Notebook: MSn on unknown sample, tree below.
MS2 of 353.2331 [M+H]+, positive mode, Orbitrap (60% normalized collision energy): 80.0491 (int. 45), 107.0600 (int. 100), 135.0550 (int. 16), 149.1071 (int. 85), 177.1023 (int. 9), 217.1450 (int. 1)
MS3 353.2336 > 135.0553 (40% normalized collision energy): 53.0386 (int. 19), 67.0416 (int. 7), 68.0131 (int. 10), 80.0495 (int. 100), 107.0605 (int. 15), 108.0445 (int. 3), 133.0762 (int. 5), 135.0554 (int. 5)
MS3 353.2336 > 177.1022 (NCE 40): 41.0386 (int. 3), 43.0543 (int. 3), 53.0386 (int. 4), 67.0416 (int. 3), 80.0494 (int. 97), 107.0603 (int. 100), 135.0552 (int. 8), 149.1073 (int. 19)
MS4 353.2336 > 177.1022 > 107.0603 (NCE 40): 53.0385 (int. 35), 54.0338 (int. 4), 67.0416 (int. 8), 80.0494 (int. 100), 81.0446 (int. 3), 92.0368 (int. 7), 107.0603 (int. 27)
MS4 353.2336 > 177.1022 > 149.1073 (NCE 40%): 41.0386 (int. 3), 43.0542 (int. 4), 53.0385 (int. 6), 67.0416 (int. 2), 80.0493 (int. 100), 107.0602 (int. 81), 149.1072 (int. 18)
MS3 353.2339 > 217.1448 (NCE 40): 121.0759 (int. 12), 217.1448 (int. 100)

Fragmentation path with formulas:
C21H29N4O+ -(C14H22N2)-> C7H7N2O+
C21H29N4O+ -(C11H16N2)-> C10H13N2O+ -(C4H6O)-> C6H7N2+
C21H29N4O+ -(C11H16N2)-> C10H13N2O+ -(CO)-> C9H13N2+
C21H29N4O+ -(C9H12O)-> C12H17N4+
Formula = C21H28N4O
Smiles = c1(C(=O)NCC2CCN(c3ccccc3)C2)cnn(CCC)c1C1CC1
